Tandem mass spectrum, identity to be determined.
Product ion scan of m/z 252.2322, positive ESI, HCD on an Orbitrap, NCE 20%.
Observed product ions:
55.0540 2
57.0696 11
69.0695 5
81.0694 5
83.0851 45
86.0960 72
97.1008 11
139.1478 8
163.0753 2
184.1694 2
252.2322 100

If [M+H-H2O]+ is correct, the neutral compound is 252.2322 + 17.0033 = 269.2355 Da.
Only C16H31NO2 satisfies the 5 ppm criterion, deviating by 0.0 ppm (RDBE 2).
Product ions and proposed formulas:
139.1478 C10H19+, loss of C6H11NO
97.1008 C7H13+, loss of C9H17NO
86.0960 C5H12N+, loss of C11H18O
83.0851 C6H11+, loss of C10H19NO
57.0696 C4H9+, loss of C12H21NO; butyl cation
The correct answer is 4-butyl-N-(2-hydroxy-2-methylbutyl)cyclohexane-1-carboxamide, C16H31NO2, SMILES CCCCC1CCC(C(=O)NCC(C)(O)CC)CC1.
